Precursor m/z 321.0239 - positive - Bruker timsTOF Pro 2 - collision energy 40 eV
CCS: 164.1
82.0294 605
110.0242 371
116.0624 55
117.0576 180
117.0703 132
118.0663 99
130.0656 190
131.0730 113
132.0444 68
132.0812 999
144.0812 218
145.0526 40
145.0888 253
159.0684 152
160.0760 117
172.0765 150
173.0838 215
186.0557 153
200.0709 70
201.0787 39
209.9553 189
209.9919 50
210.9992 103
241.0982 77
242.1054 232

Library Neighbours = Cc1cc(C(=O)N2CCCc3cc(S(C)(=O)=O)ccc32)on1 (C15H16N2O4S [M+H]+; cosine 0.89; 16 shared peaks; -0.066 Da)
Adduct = [M+H]+
Formula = C14H13BrN2O2
Fragments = 132.0812 C9H10N+; 110.0242 C5H4NO2+; 82.0294 C4H4NO+
Smiles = O=C(c1cc(C)no1)N1CCCc2cc(Br)ccc21
